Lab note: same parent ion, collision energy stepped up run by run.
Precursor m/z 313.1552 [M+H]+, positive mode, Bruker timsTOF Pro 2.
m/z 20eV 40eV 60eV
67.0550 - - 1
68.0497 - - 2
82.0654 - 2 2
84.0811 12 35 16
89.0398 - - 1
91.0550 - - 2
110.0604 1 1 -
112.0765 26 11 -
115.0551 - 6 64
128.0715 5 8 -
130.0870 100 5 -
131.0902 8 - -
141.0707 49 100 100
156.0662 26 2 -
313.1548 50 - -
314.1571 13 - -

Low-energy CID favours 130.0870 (C6H12NO2+), whereas high-energy CID favours 141.0707 (C11H9+).
Question: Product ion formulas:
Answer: 156.0662 C7H10NO3+; 141.0707 C11H9+; 130.0870 C6H12NO2+; 112.0765 C6H10NO+; 84.0811 C5H10N+
Question: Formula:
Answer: C18H20N2O3
Question: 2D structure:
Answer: CC1(C(=O)O)CCN(C(=O)NCc2ccc3ccccc3c2)C1
